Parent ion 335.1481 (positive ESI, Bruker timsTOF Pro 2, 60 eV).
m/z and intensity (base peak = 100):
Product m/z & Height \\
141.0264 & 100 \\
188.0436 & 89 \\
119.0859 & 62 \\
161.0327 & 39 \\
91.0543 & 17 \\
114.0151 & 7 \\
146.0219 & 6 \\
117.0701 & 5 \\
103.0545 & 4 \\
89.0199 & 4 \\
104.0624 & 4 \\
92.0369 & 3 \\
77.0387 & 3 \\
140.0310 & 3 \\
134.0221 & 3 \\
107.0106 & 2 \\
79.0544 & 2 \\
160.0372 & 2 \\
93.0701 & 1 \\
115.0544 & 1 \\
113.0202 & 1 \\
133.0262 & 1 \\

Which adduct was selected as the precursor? [M+H]+. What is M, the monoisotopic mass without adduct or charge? 334.1405. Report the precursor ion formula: C17H18F3N4+. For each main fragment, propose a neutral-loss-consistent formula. 188.0436 C7H5F3N3+, 119.0859 C9H11+, 117.0701 C9H9+, 103.0545 C8H7+, 91.0543 C7H7+. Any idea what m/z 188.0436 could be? C7H5F3N3+. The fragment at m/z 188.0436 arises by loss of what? C10H13N. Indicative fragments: 91.0543 = benzyl/tropylium, 77.0387 = phenyl. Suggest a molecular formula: C17H17F3N4. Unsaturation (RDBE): 10. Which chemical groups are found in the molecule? secondary amine, benzene ring, pyridine, trifluoromethyl. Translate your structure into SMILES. Cc1cc(C)cc(CNCc2nnc3ccc(C(F)(F)F)cn23)c1. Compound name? [(3,5-dimethylphenyl)methyl]({[6-(trifluoromethyl)-[1,2,4]triazolo[4,3-a]pyridin-3-yl]methyl})amine.
